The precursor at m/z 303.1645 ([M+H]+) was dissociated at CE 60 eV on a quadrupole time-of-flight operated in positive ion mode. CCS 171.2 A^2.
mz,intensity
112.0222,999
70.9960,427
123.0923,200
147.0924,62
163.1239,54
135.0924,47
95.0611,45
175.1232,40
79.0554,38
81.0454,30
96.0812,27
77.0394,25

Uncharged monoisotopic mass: 302.1565. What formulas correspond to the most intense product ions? 175.1232 C11H15N2+; 163.1239 C10H15N2+; 147.0924 C9H11N2+; 135.0924 C8H11N2+; 123.0923 C7H11N2+; 112.0222 C5H6NS+; 95.0611 C5H7N2+; 81.0454 C4H5N2+. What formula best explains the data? C16H22N4S. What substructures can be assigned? tertiary amine; pyrrolidine; imidazole; thiazole. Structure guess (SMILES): N1(Cc2csc(C)n2)CCCC1c1nc2c([nH]1)CCCC2.
